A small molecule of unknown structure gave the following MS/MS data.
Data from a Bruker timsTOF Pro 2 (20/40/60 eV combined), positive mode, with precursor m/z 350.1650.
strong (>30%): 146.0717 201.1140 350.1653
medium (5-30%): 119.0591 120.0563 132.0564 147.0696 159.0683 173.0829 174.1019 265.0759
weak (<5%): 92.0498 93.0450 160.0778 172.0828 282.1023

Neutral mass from [M+H]+: 350.1650 - 1.0073 = 349.1577 Da.
There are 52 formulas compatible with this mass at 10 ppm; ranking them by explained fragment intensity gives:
C16H23N5O2S +1.4 ppm, 100%
C18H24ClN3O2 +5.8 ppm, 92%
C17H24N3O3P +6.3 ppm, 92%
C16H20FN5O3 +7.7 ppm, 92%
Best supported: C16H23N5O2S, mass error +1.4 ppm, RDBE 8.
Here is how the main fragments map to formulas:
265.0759 C11H13N4O2S+, loss of C5H11N
201.1140 C11H13N4+, loss of C5H11NO2S
174.1019 C10H12N3+, loss of C6H12N2O2S
173.0829 C9H9N4+, loss of C7H15NO2S
146.0717 C8H8N3+, loss of C8H16N2O2S
132.0564 C7H6N3+, loss of C9H18N2O2S
120.0563 C6H6N3+, loss of C10H18N2O2S
Bond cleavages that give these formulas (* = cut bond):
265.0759 *S(=O)(=O)C1CCCN(c2nccn3cncc23)C1
201.1140 *C1CCCN(c2nccn3cncc23)C1
120.0563 *c1nccn2cncc12
These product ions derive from O=S(=O)(NC1CCCC1)C1CCCN(c2nccn3cncc23)C1, molecular formula C16H23N5O2S.
Because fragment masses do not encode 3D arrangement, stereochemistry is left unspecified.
